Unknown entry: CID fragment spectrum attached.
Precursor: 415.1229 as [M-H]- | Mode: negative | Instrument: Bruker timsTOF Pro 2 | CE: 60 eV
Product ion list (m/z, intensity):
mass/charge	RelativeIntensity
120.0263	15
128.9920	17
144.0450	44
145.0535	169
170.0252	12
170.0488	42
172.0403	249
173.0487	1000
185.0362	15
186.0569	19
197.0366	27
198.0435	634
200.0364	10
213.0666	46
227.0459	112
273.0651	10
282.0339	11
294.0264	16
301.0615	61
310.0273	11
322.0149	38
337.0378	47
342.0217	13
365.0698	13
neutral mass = 416.1303
formula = C22H22ClFN2O3
smiles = COc1cccc2c(=O)c(C)c(C(=O)NC(c3ccc(Cl)cc3F)C(C)C)[nH]c12
